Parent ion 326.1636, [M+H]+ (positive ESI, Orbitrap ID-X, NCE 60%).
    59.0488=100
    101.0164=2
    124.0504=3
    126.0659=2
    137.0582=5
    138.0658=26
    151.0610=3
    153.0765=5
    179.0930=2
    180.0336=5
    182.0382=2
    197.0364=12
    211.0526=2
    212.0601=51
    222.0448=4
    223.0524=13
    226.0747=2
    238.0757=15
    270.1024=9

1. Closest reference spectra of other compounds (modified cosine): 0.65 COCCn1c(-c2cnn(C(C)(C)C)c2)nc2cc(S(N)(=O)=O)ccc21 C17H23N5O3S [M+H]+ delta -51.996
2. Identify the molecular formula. C14H23N5O2S
3. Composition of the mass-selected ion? C14H24N5O2S+
4. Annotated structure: CCC(C)Sc1nnc(-c2cn(C)nc2OC)n1CCOC
